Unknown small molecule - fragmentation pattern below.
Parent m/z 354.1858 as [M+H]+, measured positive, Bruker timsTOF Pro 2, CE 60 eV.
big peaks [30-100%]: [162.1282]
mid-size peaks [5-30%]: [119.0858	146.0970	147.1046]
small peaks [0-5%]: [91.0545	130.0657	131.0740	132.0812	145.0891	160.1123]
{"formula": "C17H27N3O3S", "smiles": "Cc1cc(C)c(N2CCN(S(=O)(=O)N3CCOCC3)CC2)c(C)c1"}
